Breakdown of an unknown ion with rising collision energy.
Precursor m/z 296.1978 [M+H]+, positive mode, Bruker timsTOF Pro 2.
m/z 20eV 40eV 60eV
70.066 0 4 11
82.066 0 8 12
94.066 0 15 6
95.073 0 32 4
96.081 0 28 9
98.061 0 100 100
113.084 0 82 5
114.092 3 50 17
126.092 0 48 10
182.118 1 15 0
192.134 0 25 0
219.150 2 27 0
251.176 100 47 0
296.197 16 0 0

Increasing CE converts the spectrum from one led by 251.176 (C14H23N2O2+) to one led by 98.061 (C5H8NO+).
- Fragment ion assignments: 251.176 C14H23N2O2+; 219.150 C13H19N2O+; 126.092 C7H12NO+; 114.092 C6H12NO+; 113.084 C6H11NO+; 98.061 C5H8NO+; 96.081 C6H10N+; 95.073 C6H9N+
- What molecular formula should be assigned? C15H25N3O3
- Putative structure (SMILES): COCC1(C(N)=O)CCCN1Cc1cc(C(C)(C)C)on1
